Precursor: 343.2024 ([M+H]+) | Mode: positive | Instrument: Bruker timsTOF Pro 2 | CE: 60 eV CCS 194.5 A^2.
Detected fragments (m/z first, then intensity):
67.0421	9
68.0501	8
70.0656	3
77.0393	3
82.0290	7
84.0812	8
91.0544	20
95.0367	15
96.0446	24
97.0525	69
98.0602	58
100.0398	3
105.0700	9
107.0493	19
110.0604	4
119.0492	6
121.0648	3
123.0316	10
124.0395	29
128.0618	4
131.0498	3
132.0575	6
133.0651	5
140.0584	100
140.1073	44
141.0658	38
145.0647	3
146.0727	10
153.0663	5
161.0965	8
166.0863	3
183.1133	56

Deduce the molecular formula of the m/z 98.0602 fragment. C5H8NO+. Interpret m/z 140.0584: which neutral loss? C14H19O. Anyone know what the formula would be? C20H26N2O3. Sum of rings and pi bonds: 9. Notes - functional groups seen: amide; benzene ring. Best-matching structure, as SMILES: Cc1nc(CC(C)C)oc1C(=O)NC1CC(C)(C)Oc2ccccc21.
